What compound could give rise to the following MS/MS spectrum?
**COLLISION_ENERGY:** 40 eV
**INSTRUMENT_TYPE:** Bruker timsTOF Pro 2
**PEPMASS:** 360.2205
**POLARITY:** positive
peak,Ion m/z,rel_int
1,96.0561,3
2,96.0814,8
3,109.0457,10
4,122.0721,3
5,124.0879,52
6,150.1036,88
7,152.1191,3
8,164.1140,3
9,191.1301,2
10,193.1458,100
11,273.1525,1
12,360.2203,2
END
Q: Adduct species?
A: [M+H]+
Q: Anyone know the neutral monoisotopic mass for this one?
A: 359.2121
Q: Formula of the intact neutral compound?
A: C19H26FN5O
Q: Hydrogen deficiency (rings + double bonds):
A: 9
Q: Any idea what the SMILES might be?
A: c1cc(F)ccc1CN(C)C(=O)CN1CCCC(c2nncn2CC)C1
